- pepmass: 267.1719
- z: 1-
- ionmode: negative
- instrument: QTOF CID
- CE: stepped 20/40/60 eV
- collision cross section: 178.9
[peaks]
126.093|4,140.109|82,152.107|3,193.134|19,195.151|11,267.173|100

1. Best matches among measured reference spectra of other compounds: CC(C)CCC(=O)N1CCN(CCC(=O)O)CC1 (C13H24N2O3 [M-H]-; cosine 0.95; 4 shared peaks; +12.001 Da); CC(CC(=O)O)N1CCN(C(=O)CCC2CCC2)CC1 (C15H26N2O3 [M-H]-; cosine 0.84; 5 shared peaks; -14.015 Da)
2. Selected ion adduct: [M-H]-
3. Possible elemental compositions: C14H24N2O3 (+1.8 ppm), C9H25ClN6O (+5.0 ppm), C8H25N6O2P (+5.7 ppm); 10 CHNOPSFCl formulas within 10 ppm
4. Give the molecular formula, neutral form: C14H24N2O3
5. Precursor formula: C14H23N2O3-
6. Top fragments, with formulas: 195.151 C11H19N2O-, 193.134 C11H17N2O-, 140.109 C8H14NO-, 126.093 C7H12NO-
7. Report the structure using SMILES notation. O=C(O)CCN1CCN(C(=O)C2CCCCC2)CC1
